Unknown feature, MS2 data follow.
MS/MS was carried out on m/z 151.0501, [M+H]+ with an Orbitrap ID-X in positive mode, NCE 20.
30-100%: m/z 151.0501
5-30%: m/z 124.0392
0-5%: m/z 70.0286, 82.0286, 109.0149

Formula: C7H6N2O2. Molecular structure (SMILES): COc1cc[nH]c(=O)c1C#N. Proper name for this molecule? 3-Pyridinecarbonitrile, 1,2-dihydro-4-methoxy-2-oxo-. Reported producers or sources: Ricinus communis.
